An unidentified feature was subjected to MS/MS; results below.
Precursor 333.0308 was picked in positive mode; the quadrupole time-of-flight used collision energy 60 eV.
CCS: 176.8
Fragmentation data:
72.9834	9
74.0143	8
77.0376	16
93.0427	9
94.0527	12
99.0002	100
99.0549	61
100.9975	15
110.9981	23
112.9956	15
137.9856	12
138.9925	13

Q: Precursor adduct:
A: [M+H]+
Q: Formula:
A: C12H13ClN2O5S
Q: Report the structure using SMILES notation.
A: CC1C(=O)N(C)CN1S(=O)(=O)c1ccc(C(=O)O)c(Cl)c1
